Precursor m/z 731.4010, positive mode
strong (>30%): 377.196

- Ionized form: [2M+Na]+
- Provide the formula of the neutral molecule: C20H26N4O2
- MS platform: Bruker timsTOF Pro 2
- Which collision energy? stepped 20/40/60 eV
- Collision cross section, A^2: 271.2
